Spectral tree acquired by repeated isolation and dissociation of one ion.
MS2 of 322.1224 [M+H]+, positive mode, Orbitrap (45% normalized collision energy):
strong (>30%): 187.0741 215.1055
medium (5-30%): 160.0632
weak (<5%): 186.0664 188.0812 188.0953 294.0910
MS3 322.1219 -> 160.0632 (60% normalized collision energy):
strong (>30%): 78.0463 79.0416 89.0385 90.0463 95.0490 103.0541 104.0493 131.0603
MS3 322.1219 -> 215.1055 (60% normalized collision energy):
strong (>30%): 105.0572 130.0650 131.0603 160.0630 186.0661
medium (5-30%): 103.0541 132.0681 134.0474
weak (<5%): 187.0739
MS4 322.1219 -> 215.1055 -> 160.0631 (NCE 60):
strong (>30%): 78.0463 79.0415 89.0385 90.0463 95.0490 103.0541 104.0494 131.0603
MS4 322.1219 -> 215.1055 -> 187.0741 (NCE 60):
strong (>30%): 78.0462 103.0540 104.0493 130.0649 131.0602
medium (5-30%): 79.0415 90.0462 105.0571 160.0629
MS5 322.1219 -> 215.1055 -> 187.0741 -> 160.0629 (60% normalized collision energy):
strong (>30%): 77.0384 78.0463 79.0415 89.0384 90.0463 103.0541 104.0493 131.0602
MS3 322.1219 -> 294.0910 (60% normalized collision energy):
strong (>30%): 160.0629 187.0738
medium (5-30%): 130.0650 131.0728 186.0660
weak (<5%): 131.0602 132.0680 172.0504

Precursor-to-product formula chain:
C15H20N3O3S+ -(C2H4)-> C13H16N3O3S+
From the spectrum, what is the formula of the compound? C15H19N3O3S. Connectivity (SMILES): CCCS(=O)(=O)Nc1cccc(-c2ccc(OCC)nn2)c1.
